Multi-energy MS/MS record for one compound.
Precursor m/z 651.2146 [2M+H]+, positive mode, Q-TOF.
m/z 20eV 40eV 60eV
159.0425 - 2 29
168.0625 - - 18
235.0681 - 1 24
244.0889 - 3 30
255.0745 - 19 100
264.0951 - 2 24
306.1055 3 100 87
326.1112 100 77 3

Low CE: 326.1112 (C15H15F3N3O2+) most intense. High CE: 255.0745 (C12H10F3N2O+) most intense.
1. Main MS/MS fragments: 326.1112 C15H15F3N3O2+, 255.0745 C12H10F3N2O+, 235.0681 C12H9F2N2O+
2. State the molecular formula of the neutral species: C15H14F3N3O2
3. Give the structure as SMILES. CC(=O)N1CC(c2nc(Cc3cccc(C(F)(F)F)c3)no2)C1
